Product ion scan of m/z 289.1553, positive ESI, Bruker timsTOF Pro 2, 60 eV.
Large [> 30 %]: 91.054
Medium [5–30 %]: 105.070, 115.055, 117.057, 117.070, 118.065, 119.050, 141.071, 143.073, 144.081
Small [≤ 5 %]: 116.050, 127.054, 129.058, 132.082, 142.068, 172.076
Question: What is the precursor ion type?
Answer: [M+H]+
Question: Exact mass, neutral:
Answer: 288.1474
Question: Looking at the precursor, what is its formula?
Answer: C16H21N2O3+
Question: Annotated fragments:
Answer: 144.081 C10H10N+; 143.073 C10H9N+; 132.082 C9H10N+; 118.065 C8H8N+; 117.057 C8H7N+; 91.054 C7H7+
Question: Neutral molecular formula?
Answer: C16H20N2O3
Question: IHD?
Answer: 8
Question: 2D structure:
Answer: C(C(=O)O)C(C)(C)NCc1cc(-c2ccc(C)cc2)no1
